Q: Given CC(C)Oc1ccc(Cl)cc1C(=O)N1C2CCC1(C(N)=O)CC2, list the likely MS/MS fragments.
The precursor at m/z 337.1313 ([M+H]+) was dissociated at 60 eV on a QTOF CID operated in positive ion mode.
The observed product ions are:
72.985 58
77.040 22 C6H5+
79.056 42 C6H7+
96.082 61 C6H10N+
99.001 438 C5H4Cl+
115.055 22 C9H7+
116.063 21 C9H8+
126.995 444 C6H4ClO+
144.058 26
154.990 999 C7H4ClO2+
179.027 101 C10H8ClO+
Collision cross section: 176.6
